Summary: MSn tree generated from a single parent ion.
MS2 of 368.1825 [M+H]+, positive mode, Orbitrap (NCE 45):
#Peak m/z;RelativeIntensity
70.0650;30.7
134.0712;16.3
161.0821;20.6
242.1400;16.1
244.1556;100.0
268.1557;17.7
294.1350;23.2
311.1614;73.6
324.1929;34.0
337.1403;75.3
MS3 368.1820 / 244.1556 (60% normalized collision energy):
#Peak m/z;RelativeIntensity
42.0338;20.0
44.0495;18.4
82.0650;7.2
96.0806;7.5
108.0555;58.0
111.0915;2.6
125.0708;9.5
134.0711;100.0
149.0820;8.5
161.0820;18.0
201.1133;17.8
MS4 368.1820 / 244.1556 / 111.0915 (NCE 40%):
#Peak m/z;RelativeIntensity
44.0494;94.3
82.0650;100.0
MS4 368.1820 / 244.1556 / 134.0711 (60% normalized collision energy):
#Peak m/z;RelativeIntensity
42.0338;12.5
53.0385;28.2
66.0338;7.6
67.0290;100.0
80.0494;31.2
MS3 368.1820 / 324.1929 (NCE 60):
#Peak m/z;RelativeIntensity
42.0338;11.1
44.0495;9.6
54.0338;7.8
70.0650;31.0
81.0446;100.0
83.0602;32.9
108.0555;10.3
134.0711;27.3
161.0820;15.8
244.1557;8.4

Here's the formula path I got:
C18H22N7O2+, minus C5H4N2O2 gives C13H18N5+, minus C7H7N3 gives C6H11N2+
C18H22N7O2+, minus C5H4N2O2 gives C13H18N5+, minus C6H10N2 gives C7H8N3+
C18H22N7O2+, minus CO2 gives C17H22N7+
formula	C18H21N7O2
smiles	Cc1cc2c(N3CC4CN(c5cc(=O)n(C)c(=O)[nH]5)CC4C3)nccn2n1
